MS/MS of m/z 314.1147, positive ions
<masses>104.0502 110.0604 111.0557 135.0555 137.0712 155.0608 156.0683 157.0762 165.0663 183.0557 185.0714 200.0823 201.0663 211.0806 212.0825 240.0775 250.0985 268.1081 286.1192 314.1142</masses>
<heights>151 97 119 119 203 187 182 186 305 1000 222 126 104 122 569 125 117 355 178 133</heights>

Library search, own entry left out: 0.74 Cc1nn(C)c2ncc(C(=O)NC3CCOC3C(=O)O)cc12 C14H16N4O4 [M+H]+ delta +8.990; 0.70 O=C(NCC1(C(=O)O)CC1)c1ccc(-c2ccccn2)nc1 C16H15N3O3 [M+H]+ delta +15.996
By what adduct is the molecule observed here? [M+H]+
Determine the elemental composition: C16H15N3O4
Losses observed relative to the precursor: CH2O2 (formic acid (or H2O + CO)) to 268.1081
How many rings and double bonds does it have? 11
Identify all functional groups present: carboxylic acid; amide; benzene ring; pyrimidine
In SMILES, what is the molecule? O=C(NC1CCOC1C(=O)O)c1cnc(-c2ccccc2)nc1
Which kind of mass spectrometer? Bruker timsTOF Pro 2
Energy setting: 40 eV
CCS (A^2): 177.4
